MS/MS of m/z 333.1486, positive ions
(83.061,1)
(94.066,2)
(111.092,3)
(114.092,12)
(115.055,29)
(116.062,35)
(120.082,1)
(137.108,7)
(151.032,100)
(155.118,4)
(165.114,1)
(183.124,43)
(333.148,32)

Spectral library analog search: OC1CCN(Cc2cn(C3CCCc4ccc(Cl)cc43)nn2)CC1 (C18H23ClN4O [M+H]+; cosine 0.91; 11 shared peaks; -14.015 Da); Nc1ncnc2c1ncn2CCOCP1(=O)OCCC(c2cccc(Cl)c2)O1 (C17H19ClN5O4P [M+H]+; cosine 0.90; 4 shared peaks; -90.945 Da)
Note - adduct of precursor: [M+H]+
Determine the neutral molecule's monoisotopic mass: 332.1404
What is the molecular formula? C17H21ClN4O
Interpreted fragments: 183.124 C8H15N4O+, 151.032 C9H8Cl+, 116.062 C9H8+, 115.055 C9H7+, 114.092 C6H12NO+
Canonical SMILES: OC1CCN(Cc2cn(C3CCc4cc(Cl)ccc43)nn2)CC1
Exam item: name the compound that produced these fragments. 1-({1-[(1R)-5-chloro-2,3-dihydro-1H-inden-1-yl]-1H-1,2,3-triazol-4-yl}methyl)piperidin-4-ol
Instrument: Bruker timsTOF Pro 2
Energy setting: 20/40/60 eV combined
CCS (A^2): 186.3
